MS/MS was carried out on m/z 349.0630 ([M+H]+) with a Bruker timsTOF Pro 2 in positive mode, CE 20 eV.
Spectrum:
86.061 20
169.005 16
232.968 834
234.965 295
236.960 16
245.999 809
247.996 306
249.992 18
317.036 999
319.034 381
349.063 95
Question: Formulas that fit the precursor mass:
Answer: C13H23Cl2FOS2 (+1.7 ppm), C12H23ClFO2PS2 (+2.2 ppm), C13H17ClN2O5S (+3.0 ppm), C11H16F3O7P (-8.2 ppm), C8H10F5N6O2P (+9.8 ppm); 132 CHNOPSFCl formulas within 10 ppm
Question: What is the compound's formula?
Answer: C13H17ClN2O5S
Question: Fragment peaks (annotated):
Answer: 317.036 C12H14ClN2O4S+, 245.999 C9H9ClNO3S+, 232.968 C8H6ClO4S+
Question: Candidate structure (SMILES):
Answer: COC(=O)c1ccc(Cl)cc1S(=O)(=O)N(C)CC(=O)N(C)C
Question: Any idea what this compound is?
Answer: methyl 4-chloro-2-{[(dimethylcarbamoyl)methyl](methyl)sulfamoyl}benzoate
